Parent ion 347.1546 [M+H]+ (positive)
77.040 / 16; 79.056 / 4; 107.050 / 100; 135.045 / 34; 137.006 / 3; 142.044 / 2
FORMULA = C17H22N4O2S
SMILES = CCc1nsc(N2CCCN(Cc3ccc(C(=O)O)cc3)CC2)n1
INSTRUMENT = Bruker timsTOF Pro 2
COLLISION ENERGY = 60 eV
CCS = 179.5
